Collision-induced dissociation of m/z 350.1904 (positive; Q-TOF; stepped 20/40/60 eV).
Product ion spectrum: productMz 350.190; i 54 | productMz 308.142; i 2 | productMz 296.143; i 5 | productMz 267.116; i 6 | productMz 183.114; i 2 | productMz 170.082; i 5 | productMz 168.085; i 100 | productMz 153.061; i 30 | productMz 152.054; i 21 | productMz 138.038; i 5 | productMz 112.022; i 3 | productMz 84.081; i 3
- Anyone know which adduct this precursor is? [M+H]+
- Give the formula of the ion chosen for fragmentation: C18H28N3O2S+
- The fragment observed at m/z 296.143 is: C14H22N3O2S+
- Going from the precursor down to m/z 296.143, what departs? C4H6
- Predicted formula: C18H27N3O2S
- How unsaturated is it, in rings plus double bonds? 7
- Can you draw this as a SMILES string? CC(NC(=O)C1CC(=O)N(CC2CC2)C1)c1nc(C(C)(C)C)cs1
